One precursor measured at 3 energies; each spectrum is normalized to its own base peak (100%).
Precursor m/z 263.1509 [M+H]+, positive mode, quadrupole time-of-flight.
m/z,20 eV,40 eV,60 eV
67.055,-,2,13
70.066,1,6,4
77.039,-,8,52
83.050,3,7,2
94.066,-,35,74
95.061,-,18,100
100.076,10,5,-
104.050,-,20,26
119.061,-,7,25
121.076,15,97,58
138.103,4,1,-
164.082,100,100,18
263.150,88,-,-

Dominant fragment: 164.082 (C8H10N3O+) at low energy, 95.061 (C5H7N2+) at high energy.
FRAGMENTS: 164.082 C8H10N3O+; 121.076 C7H9N2+; 119.061 C7H7N2+; 104.050 C7H6N+; 100.076 C5H10NO+; 95.061 C5H7N2+; 94.066 C6H8N+; 67.055 C5H7+
FORMULA: C13H18N4O2
SMILES: O=C(NC1CCc2[nH]cnc2C1)NC1C2COCC21
